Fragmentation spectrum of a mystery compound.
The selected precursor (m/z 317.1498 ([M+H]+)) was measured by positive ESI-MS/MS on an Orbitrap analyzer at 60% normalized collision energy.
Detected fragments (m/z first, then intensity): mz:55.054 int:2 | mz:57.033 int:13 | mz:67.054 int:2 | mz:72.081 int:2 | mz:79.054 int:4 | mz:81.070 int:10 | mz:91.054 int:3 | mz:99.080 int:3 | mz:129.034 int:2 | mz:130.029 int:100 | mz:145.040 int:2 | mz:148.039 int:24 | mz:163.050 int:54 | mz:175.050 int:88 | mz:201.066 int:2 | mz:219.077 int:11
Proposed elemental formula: C17H20N2O4. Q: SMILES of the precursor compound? O=c1[nH]n(CC2COC3(CCCCC3)O2)c(=O)c2ccccc12.
